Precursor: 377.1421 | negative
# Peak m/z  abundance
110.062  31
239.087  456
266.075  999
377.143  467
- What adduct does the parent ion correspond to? [M-H]-
- what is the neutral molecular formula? C21H19FN4O2
- Which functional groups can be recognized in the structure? amide, nitrile, benzene ring, imidazole, aryl fluoride
- SMILES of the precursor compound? c12cc(NC(=O)C3(C#N)CCOCC3)ccc1[nH]c(Cc1ccc(F)cc1)n2
- MS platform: Bruker timsTOF Pro 2
- Which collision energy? 40 eV
- CCS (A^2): 201.8
